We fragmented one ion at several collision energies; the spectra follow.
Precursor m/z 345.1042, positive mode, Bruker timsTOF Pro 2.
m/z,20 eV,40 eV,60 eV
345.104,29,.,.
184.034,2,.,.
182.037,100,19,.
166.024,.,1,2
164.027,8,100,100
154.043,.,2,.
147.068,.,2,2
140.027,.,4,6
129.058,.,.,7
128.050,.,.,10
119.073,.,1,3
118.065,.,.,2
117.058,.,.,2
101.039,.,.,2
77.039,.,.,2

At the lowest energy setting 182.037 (C9H9ClNO+) is the base peak; at the highest, 164.027 (C9H7ClN+) is.
Question: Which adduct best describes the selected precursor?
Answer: [M+H]+
Question: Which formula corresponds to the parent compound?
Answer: C15H21ClN2O3S
Question: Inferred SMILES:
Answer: c1(Cl)ccc(NCC)c(C(=O)N2CCC(C)S(=O)(=O)CC2)c1
